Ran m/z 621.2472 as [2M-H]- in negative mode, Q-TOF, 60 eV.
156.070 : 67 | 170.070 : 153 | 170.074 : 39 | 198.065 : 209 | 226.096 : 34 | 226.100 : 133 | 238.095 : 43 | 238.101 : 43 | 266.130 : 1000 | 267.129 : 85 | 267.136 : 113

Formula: C17H17N3O3
Smiles: O=C(O)c1ccn(-c2cccc(CNC(=O)C3CC34CC4)c2)n1
Name: 1-{3-[({spiro[2.2]pentan-1-yl}formamido)methyl]phenyl}-1H-pyrazole-3-carboxylic acid
